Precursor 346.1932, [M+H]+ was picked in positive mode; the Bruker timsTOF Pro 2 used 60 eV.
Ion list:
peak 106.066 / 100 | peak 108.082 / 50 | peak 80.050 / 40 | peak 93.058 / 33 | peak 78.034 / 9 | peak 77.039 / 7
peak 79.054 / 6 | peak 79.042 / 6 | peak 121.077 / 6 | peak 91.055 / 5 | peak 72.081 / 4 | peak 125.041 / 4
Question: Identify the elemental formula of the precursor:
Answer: C19H25FN3O2+
Question: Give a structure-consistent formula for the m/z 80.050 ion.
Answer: C5H6N+
Question: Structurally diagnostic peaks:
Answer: 77.039 = phenyl
Question: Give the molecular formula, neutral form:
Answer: C19H24FN3O2
Question: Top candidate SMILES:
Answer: CCN(C(=O)NC(C)COc1ccccc1F)C(C)c1cccnc1
